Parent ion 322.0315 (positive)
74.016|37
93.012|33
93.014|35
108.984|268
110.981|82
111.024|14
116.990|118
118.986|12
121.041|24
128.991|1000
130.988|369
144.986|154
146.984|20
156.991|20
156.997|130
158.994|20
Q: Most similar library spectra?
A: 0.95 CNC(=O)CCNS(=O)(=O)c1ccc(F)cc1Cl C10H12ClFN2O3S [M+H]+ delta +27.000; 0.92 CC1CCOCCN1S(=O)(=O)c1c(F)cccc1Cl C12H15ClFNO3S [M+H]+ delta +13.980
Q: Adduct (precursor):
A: [M+H]+
Q: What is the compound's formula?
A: C12H13ClFNO4S
Q: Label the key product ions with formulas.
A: 128.991 C6H3ClF+; 108.984 C6H2Cl+; 74.016 C6H2+
Q: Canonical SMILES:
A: O=C(O)CN(CC1CC1)S(=O)(=O)c1ccc(F)cc1Cl
Q: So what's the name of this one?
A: 2-[N-(cyclopropylmethyl)-2-chloro-4-fluorobenzenesulfonamido]acetic acid
Q: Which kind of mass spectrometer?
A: Bruker timsTOF Pro 2
Q: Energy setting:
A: 60 eV
Q: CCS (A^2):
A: 162.9
